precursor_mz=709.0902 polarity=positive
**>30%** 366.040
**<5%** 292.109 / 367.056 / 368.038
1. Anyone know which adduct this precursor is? [2M+Na]+
2. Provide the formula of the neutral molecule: C12H13F4NO4S
3. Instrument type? Bruker timsTOF Pro 2
4. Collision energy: 60 eV
5. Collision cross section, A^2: 243.1
